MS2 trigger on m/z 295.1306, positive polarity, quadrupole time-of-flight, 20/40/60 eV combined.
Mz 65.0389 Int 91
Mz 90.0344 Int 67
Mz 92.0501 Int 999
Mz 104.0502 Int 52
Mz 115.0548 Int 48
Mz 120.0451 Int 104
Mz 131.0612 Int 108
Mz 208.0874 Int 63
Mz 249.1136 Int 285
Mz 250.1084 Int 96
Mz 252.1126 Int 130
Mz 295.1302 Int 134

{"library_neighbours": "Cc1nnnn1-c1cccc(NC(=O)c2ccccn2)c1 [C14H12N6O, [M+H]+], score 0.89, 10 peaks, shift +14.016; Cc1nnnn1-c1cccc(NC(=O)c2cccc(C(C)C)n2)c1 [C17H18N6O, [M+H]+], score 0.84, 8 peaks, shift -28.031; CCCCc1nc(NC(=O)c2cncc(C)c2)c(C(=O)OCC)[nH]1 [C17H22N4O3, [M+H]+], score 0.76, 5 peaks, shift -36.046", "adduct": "[M+H]+", "formula": "C15H14N6O", "smiles": "Cc1cccc(C(=O)Nc2cccc(-n3nnnc3C)c2)n1", "name": "6-methyl-N-[3-(5-methyl-1H-1,2,3,4-tetrazol-1-yl)phenyl]pyridine-2-carboxamide"}
